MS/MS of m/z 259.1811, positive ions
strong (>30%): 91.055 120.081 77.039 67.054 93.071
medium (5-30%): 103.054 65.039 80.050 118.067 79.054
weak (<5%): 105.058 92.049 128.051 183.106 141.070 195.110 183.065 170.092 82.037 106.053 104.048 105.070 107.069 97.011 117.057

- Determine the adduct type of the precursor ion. [M+H]+
- Formulas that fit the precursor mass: C13H23FN2O2 (-2.1 ppm), C16H22N2O (+2.4 ppm), C6H20F2N8O (+3.9 ppm), C15H27ClO (-4.7 ppm); 7 CHNOPSFCl formulas within 10 ppm
- Deduce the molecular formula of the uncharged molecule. C16H22N2O
- Assign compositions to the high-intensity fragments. 120.081 C8H10N+, 103.054 C8H7+, 93.071 C7H9+, 91.055 C7H7+, 80.050 C5H6N+, 77.039 C6H5+, 67.054 C5H7+, 65.039 C5H5+
- Key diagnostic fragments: 91.055 = benzyl/tropylium, 77.039 = phenyl
- Structure, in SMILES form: Cc1ccc(CN(C)C)cc1NC(=O)C1CC=CC1
- MS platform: Bruker timsTOF Pro 2
- Collision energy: 60 eV
- CCS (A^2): 167.1
